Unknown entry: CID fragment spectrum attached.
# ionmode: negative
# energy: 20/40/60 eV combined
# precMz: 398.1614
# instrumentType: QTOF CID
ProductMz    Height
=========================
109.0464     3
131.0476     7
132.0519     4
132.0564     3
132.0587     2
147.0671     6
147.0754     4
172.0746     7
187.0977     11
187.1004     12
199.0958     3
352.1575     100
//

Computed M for [M+HCOO]-: 398.1614 - 44.9982 = 353.1632
Taking C19H20FN5O from the 49 candidates at 10 ppm (-5.6 ppm error, RDBE 12).
Fragment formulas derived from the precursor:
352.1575 C19H19FN5O-, loss of formic acid from the adduct (CH2O2)
187.0977 C10H11N4-, loss of C10H10FNO3
147.0671 C7H7N4-, loss of C13H14FNO3
132.0564 C7H6N3-, loss of C13H15FN2O3
Each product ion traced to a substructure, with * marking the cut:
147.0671 *Nc1ccc2nc(C)cn2n1
132.0564 *c1ccc2nc(C)cn2n1
The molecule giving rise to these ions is Cc1cn2nc(NC3CCN(C(=O)c4ccc(F)c(C)c4)C3)ccc2n1 (C19H20FN5O).
A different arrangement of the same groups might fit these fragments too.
